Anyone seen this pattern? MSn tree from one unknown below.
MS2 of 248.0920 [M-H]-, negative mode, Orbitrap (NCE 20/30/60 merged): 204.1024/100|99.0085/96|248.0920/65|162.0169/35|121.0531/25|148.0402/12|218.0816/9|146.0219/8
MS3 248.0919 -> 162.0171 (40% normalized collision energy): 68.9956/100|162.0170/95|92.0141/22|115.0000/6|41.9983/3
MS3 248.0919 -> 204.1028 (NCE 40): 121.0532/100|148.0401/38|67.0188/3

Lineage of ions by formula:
C13H14NO4- -(CO2)-> C12H14NO2-
formula: C13H15NO4
smiles: COc1ccc(C)cc1N1CC(C(=O)O)CC1=O
